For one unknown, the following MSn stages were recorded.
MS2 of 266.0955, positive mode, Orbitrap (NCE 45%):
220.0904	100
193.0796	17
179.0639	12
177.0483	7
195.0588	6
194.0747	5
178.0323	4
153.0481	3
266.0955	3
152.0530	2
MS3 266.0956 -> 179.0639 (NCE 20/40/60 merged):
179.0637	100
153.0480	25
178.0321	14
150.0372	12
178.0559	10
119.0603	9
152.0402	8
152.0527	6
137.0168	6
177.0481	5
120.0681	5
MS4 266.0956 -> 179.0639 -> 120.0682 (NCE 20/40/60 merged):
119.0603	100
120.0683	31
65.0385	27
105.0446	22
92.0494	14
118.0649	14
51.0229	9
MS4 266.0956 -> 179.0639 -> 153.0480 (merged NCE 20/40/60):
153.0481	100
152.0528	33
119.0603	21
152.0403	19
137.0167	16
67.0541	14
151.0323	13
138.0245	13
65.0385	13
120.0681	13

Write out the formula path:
C12H16N3O2S+ -(C3H5NO2)-> C9H11N2S+ -(C2H2)-> C7H9N2S+
Which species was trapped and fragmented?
[M+H]+
Neutral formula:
C12H15N3O2S
Any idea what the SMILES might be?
Cc1nc(NC(C)C(=O)O)c2c(C)c(C)sc2n1
